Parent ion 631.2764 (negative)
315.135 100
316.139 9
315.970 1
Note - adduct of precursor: [2M-H]-. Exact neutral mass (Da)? 316.1423. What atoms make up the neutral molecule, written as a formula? C17H20N2O4. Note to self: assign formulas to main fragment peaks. 315.135 C17H19N2O4-. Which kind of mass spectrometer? Bruker timsTOF Pro 2. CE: 20 eV. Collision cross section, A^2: 241.5.
